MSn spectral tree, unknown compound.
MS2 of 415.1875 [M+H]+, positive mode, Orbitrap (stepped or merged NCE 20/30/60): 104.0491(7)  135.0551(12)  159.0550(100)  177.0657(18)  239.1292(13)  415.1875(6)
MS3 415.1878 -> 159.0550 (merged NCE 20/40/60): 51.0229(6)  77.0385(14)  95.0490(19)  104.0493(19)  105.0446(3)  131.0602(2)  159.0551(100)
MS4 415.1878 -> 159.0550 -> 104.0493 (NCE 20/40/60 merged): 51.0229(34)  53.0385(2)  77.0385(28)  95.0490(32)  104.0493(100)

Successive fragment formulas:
C23H23N6O2+ -(C14H16N4O)-> C9H7N2O+ -(C2HNO)-> C7H6N+
- Neutral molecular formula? C23H22N6O2
- Assigned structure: Cc1cc(NC(=O)c2nn(C)c3ccccc23)ccc1NC(=O)c1cnn2c1CCC2
